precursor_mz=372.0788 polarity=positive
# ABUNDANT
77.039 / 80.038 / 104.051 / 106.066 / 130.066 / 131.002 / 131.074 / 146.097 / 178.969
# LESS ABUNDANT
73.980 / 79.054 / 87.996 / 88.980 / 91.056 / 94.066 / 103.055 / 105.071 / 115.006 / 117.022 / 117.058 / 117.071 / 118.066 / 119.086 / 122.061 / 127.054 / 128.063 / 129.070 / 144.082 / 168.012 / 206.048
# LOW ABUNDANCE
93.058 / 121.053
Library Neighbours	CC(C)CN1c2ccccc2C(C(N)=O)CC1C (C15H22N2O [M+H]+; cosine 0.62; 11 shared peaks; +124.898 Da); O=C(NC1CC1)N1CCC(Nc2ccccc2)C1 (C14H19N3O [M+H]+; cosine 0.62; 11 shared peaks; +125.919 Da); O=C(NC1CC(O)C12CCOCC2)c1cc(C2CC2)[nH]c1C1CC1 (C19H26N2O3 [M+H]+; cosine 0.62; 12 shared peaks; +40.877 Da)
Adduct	[M+H]+
Formula	C15H18ClN3O4S
Fragments	178.969 C4H4ClN2O2S+, 146.097 C10H12N+, 131.074 C9H9N+, 130.066 C9H8N+, 106.066 C7H8N+, 104.051 C7H6N+, 80.038 C4H4N2+, 77.039 C6H5+
Name	2-{[4-(4-chloro-1-methyl-1H-pyrazole-5-sulfonamido)phenyl]methyl}butanoic acid
Smiles	CCC(Cc1ccc(NS(=O)(=O)c2c(Cl)cnn2C)cc1)C(=O)O
Instrument	Bruker timsTOF Pro 2
Collision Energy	60 eV
Ccs	171.9
